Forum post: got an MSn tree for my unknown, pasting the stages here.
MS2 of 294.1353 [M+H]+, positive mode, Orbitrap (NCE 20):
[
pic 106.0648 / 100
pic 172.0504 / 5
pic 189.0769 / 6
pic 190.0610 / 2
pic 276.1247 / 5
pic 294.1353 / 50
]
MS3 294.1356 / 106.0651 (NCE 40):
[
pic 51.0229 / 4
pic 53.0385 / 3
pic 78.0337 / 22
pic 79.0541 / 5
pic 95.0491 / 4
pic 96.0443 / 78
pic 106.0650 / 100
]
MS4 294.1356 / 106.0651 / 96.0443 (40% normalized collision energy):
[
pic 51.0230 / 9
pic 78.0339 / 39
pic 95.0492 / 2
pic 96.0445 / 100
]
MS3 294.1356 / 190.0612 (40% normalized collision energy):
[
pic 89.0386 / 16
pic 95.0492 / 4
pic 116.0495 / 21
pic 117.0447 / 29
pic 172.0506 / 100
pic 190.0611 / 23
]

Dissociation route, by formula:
C16H16N5O+, minus C9H8N4O gives C7H8N+
{"formula": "C16H15N5O", "smiles": "CC(NC(=O)c1cnn(-c2ccccc2)n1)c1ccccn1"}
